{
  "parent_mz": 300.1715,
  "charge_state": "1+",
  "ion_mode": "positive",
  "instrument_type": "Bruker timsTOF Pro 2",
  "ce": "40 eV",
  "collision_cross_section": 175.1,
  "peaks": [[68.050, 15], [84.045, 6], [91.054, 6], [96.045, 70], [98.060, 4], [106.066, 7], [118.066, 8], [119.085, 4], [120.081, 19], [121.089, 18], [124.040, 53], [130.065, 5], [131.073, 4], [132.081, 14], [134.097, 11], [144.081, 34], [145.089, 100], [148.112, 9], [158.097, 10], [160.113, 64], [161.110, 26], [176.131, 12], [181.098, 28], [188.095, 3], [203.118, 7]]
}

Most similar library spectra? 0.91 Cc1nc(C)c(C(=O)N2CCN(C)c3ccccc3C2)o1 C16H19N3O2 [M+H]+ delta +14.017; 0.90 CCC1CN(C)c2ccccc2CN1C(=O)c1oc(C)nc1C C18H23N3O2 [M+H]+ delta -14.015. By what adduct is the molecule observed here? [M+H]+. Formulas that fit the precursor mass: C14H22FN3O3 (-1.0 ppm), C17H21N3O2 (+2.8 ppm), C12H19F2N7 (-9.3 ppm), C10H26FN5S2 (+9.6 ppm); 21 CHNOPSFCl formulas within 10 ppm. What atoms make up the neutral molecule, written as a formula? C17H21N3O2. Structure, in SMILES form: Cc1nc(C)c(C(=O)N2Cc3ccccc3N(C)CC2C)o1. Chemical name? 4-(2,4-dimethyl-1,3-oxazole-5-carbonyl)-1,3-dimethyl-2,3,4,5-tetrahydro-1H-1,4-benzodiazepine.
